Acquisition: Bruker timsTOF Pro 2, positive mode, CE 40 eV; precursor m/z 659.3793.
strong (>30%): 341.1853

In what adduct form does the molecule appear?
[2M+Na]+
neutral_monoisotopic_mass:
318.1943
Which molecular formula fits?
C18H26N2O3
Give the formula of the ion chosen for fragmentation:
C36H52N4NaO6+
Calc. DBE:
7
